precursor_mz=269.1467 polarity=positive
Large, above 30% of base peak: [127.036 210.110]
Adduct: [M+H]+
Formula: C14H18F2N2O
Fragments: 210.110 C12H14F2N+, 127.036 C7H5F2+
Smiles: NC(=O)CC1CCCCN1Cc1c(F)cccc1F
Instrument: Bruker timsTOF Pro 2
Collision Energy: 40 eV
Ccs: 153.2
